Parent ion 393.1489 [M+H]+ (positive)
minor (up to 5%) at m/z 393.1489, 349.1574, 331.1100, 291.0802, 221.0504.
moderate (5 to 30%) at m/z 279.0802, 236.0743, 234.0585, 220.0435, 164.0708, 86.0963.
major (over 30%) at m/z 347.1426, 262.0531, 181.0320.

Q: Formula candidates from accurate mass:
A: C19H22ClFN4O2 (+0.2 ppm), C19H24N2O5S (+2.6 ppm), C11H29ClN6O3S2 (-3.8 ppm), C15H30ClFO6S (-5.0 ppm); 76 CHNOPSFCl formulas within 5 ppm
Q: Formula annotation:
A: C19H24N2O5S
Q: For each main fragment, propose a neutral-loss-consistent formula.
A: 347.1426 C18H23N2O3S+; 262.0531 C13H12NO3S+; 236.0743 C12H14NO2S+; 234.0585 C12H12NO2S+; 86.0963 C5H12N+
Q: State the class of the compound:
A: Organic acids and derivatives > Carboxylic acids and derivatives > Amino acids, peptides, and analogues
Q: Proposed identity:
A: EiM08-12818
Q: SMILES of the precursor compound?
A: COc1ccc(-c2nc(C)c(C(=O)NC(CC(C)C)C(=O)O)s2)cc1OC
Q: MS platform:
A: Orbitrap ID-X
Q: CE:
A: 45% (normalized)
